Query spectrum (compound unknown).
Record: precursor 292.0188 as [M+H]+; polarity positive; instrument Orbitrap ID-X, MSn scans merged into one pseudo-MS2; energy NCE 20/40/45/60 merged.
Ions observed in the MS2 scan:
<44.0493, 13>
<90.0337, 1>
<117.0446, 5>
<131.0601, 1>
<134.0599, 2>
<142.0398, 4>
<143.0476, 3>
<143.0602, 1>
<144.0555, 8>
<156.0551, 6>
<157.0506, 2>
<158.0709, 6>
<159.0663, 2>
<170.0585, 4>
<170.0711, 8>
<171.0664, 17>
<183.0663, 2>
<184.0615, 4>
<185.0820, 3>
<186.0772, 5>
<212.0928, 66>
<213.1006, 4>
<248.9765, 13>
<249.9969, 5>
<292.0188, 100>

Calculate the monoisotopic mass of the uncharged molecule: 291.0120. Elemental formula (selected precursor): C11H11BrN5+. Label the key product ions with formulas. 248.9765 C9H6BrN4+; 213.1006 C11H11N5+; 212.0928 C11H10N5+; 186.0772 C9H8N5+; 171.0664 C9H7N4+; 170.0585 C9H6N4+; 144.0555 C8H6N3+; 44.0493 C2H6N+. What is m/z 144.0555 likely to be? C8H6N3+. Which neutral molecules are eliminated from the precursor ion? Br (a bromine radical) to 213.1006; BrH (hydrogen bromide) to 212.0928. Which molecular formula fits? C11H10BrN5. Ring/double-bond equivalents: 9. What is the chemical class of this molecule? Diazanaphthalenes / Benzodiazines. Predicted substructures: aniline nitrogen; guanidine; benzene ring; aryl bromide. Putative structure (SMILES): Brc1c(NC2=NCCN2)ccc2nccnc12. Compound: brimonidine.
